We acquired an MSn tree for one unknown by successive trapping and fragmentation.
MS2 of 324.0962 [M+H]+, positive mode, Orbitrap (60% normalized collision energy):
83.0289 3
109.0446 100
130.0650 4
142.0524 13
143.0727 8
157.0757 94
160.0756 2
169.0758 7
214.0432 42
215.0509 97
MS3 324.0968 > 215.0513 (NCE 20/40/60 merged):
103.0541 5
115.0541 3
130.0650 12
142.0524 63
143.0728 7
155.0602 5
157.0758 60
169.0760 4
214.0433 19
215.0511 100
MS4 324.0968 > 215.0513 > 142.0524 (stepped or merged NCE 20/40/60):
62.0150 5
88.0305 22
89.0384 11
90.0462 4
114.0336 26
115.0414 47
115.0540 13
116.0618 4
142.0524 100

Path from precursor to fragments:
C18H15FN3S+ -(C7H6F)-> C11H9N3S+
Which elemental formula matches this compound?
C18H14FN3S
Annotated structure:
Cc1cc2nnc(SCc3ccccc3F)n2c2ccccc12
